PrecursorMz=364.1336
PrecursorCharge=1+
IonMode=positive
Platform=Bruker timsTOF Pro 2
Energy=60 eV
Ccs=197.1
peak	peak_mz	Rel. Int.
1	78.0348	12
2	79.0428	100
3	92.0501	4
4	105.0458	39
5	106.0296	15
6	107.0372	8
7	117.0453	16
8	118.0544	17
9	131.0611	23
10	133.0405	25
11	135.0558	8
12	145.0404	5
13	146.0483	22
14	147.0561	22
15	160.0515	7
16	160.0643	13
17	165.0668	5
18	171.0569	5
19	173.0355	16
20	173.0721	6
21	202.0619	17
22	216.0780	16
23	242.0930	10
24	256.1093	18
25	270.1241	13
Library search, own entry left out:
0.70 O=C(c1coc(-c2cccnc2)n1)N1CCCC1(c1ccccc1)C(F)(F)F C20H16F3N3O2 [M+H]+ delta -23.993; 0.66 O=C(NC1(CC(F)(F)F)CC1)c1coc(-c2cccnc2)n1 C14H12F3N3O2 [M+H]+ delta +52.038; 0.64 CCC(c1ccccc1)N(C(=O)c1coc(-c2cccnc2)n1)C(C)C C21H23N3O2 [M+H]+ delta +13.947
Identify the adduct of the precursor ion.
[M+H]+
Possible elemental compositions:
C15H26NO5PS (-1.7 ppm), C17H21N3O4S (+2.9 ppm), C12H19ClF5N5 (+3.9 ppm), C10H21F3N5O4P (-5.5 ppm); 94 CHNOPSFCl formulas within 10 ppm
Write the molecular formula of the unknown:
C17H21N3O4S
Calculated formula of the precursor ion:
C17H22N3O4S+
Can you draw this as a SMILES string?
CCC1(CC)CN(C(=O)c2coc(-c3cccnc3)n2)CCS1(=O)=O
